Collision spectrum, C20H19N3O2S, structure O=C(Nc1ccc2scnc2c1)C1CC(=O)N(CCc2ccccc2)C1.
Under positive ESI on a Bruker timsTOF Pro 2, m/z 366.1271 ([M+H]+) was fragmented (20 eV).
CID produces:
105.0703  199 "C8H9+", 134.0968  999 "C9H12N+", 151.0328  405 "C7H7N2S+", 188.1074  52 "C12H14NO+", 205.0433  28 "C10H9N2OS+"
216.1024  30 "C13H14NO2+", 233.0382  327 "C11H9N2O2S+", 366.1277  999 "C20H20N3O2S+"
